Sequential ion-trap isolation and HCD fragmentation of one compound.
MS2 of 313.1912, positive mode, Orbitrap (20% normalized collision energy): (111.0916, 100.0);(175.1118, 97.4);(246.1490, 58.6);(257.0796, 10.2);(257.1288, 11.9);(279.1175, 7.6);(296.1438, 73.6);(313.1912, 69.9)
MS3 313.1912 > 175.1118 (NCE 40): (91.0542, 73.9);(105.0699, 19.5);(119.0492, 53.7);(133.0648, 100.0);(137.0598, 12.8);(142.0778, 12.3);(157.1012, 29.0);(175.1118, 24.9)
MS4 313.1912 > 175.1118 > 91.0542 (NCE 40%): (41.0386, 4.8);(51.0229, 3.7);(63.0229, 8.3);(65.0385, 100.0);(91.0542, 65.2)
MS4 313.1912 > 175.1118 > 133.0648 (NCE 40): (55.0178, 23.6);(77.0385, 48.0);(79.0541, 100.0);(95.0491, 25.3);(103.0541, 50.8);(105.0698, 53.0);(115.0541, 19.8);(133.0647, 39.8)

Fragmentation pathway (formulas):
C19H25N2O2+ -(C7H10N2O)-> C12H15O+ -(C5H8O)-> C7H7+
C19H25N2O2+ -(C7H10N2O)-> C12H15O+ -(C3H6)-> C9H9O+
{"adduct": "[M+H]+", "formula": "C19H24N2O2", "smiles": "CC1(C)CCc2cc(CC(=O)NCCn3cccc3)ccc2O1", "name": "2-(2,2-dimethyl-3,4-dihydro-2H-chromen-6-yl)-N-[2-(1H-pyrrol-1-yl)ethyl]acetamide"}
